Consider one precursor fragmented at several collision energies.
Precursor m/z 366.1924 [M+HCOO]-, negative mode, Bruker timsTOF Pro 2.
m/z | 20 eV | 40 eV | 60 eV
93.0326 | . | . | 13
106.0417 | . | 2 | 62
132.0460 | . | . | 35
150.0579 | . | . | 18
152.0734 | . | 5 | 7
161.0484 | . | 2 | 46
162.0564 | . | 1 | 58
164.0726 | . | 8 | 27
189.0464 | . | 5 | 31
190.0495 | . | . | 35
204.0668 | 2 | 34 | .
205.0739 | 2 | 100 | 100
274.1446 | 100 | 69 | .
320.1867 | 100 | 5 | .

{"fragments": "320.1867 C18H26NO4-; 274.1446 C16H20NO3-; 204.0668 C11H10NO3-; 189.0464 C10H7NO3-; 164.0726 C9H10NO2-; 162.0564 C9H8NO2-; 161.0484 C9H7NO2-; 150.0579 C8H8NO2-", "formula": "C18H27NO4", "smiles": "CCOC1CC(O)(CNC(=O)c2ccc(C)c(OC)c2)C1(C)C"}
